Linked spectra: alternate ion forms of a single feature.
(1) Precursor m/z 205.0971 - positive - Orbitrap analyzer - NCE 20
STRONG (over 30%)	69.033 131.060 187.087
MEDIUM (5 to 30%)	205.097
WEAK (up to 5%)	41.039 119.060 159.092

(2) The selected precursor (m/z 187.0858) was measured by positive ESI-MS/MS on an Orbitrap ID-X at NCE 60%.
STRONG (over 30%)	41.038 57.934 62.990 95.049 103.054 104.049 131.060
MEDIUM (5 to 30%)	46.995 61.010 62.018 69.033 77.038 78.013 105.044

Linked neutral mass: 204.0898 from 205.0971 as [M+H]+; 204.0891 from 187.0858 as [M+H-H2O]+
{"formula": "C11H12N2O2", "fragments": "from the [M+H-H2O]+ precursor, 131.060 C8H7N2+, 77.038 C6H5+, 69.033 C4H5O+, 41.038 C3H5+", "smiles": "CC(Cn1ncc2ccccc21)C(=O)O"}
